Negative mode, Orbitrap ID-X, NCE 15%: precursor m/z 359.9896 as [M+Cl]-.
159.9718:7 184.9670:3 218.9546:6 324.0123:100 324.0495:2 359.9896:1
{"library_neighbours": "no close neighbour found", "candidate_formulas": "C10H12ClNO9 (+0.4 ppm), C9H12NO10P (+1.0 ppm), C14H13Cl2N3S (-1.6 ppm), C7H14F2NO7PS (+1.6 ppm), C12H8F5NO2S (+1.9 ppm); 41 CHNOPSFCl formulas within 5 ppm", "formula": "C14H13Cl2N3S", "fragments": "324.0123 C14H12Cl2N3S-, 159.9718 C6H4Cl2N-", "neutral_losses": "ClH (hydrogen chloride) to 324.0123", "groups": "aniline nitrogen, benzene ring, pyridine, aryl chloride", "smiles": "S=C(NCCc1ccccn1)Nc1ccc(Cl)c(Cl)c1"}
